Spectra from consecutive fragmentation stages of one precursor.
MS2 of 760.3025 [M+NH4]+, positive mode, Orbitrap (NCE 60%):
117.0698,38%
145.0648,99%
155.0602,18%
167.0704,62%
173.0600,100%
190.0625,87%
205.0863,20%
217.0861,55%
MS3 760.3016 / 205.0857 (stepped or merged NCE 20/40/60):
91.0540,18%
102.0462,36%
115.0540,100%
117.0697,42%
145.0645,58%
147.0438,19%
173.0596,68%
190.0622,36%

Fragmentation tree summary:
C34H50NO18+, minus C22H37NO15 gives C12H13O3+
Which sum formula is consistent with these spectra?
C34H46O18
Biosynthetic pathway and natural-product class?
Shikimates and Phenylpropanoids; Lignans; Furofuranoid lignans
Annotated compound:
Liriodendrin
What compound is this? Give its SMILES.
C(O)C1OC(Oc2c(OC)cc(C3OCC4C(c5cc(OC)c(OC6OC(CO)C(O)C(O)C6O)c(OC)c5)OCC34)cc2OC)C(O)C(O)C1O
Which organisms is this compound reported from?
Eleutherococcus senticosus, Viscum album and 29 more
